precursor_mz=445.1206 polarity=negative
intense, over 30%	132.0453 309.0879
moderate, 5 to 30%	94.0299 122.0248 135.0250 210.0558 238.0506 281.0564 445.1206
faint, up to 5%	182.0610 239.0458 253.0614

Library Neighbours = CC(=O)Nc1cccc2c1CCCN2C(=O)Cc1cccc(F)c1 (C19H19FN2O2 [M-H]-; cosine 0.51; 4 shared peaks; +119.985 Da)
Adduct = [M-H]-
Candidate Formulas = C25H19FN2O5 (+0.2 ppm), C13H26Cl2FN8O2P (+0.3 ppm), C12H18F4N8O6 (-1.5 ppm), C22H20F2N2O6 (-2.4 ppm), C28H19ClN4 (-4.4 ppm); 144 CHNOPSFCl formulas within 5 ppm
Formula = C25H19FN2O5
Fragments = 309.0879 C17H13N2O4-, 132.0453 C8H6NO-, 122.0248 C6H4NO2-
Groups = amide, benzene ring, furan, aryl fluoride
Smiles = c12ccccc1oc(C(=O)Nc1ccc3c(c1)OCCO3)c2NC(=O)Cc1ccc(F)cc1
Instrument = Orbitrap ID-X, MSn scans merged into one pseudo-MS2
Collision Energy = stepped or merged NCE 20/30/40/60
